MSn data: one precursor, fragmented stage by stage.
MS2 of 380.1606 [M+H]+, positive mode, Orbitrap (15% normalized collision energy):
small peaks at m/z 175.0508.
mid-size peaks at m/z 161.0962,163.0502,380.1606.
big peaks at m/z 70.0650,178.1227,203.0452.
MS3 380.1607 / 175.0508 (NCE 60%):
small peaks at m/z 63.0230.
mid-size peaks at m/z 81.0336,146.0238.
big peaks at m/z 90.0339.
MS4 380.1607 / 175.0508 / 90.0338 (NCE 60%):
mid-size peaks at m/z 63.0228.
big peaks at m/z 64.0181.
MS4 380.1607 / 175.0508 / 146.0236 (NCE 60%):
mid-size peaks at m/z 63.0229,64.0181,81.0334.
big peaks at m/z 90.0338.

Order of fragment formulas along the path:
C21H22N3O4+, minus C12H15NO2 gives C9H7N2O2+, minus C3H3NO2 gives C6H4N+
C21H22N3O4+, minus C12H15NO2 gives C9H7N2O2+, minus CH3N gives C8H4NO2+
{"formula": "C21H21N3O4", "smiles": "COc1ccc(C2CCCN2C(=O)Cn2c(=O)[nH]c3ccccc3c2=O)cc1"}
